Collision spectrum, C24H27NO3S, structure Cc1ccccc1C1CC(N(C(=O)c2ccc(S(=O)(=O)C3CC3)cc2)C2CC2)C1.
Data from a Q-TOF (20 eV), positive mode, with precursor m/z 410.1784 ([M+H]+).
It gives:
Tall (>30%)	145.102 [C11H13+] 209.027 [C10H9O3S+]
Medium (5-30%)	266.086 [C13H16NO3S+] 410.179 [C24H28NO3S+]
Short (<5%)	117.070 [C9H9+] 211.025
Collision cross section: 210.8
